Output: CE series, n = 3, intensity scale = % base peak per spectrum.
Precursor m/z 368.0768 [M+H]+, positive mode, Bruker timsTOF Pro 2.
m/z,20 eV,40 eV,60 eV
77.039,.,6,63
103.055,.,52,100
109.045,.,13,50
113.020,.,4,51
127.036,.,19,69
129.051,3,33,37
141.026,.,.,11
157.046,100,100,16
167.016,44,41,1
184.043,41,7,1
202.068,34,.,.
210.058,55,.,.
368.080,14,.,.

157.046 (C8H7F2O+) dominates at low energy and 103.055 (C8H7+) at high energy.
Question: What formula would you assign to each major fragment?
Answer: 210.058 C10H12NO2S+, 184.043 C8H10NO2S+, 167.016 C8H7O2S+, 157.046 C8H7F2O+, 129.051 C7H7F2+, 127.036 C7H5F2+, 113.020 C6H3F2+, 109.045 C7H6F+
Question: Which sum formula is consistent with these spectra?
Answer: C17H15F2NO4S
Question: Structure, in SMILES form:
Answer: CC(Oc1ccc(F)c(F)c1)C(=O)NC1CS(=O)(=O)c2ccccc21
